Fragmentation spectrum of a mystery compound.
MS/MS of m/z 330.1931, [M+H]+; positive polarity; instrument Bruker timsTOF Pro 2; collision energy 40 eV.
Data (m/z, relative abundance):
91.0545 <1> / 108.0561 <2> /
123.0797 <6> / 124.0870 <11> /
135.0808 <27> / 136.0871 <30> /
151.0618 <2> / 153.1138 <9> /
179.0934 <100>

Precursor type [M+H]+; M(neutral) = 330.1931 - 1.0073 = 329.1858 Da.
Of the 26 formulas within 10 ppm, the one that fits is C17H23N5O2 (+2.0 ppm, RDBE 9).
What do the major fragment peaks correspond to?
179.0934 C8H11N4O+, loss of C9H13NO
153.1138 C7H13N4+, loss of C10H11NO2
136.0871 C7H10N3+, loss of C10H14N2O2
135.0808 C9H11O+, loss of C8H13N5O
124.0870 C6H10N3+, loss of C11H14N2O2
123.0797 C8H11O+, loss of C9H13N5O
The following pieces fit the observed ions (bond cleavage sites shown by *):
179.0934 *C(=O)NCCc1nnc2n1CCC2
153.1138 *NCCc1nnc2n1CCC2
136.0871 *CCc1nnc2n1CCC2
135.0808 *Cc1ccc(OC)c(C)c1
Match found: C17H23N5O2 / COc1ccc(CNC(=O)NCCc2nnc3n2CCC3)cc1C
